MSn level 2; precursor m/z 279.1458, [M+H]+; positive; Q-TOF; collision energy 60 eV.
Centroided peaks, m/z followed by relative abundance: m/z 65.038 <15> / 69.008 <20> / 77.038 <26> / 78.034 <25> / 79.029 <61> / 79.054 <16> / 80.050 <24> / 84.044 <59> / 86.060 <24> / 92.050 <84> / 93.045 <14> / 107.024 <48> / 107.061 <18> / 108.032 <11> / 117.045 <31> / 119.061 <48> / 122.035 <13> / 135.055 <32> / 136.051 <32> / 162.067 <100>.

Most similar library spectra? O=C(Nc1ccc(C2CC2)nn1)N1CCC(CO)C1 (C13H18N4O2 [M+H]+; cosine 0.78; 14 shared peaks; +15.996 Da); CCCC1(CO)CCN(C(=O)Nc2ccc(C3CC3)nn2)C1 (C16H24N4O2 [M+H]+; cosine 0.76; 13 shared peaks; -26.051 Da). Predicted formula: C13H18N4O3. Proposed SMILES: COC1CN(C(=O)Nc2ccc(C3CC3)nn2)CCO1.
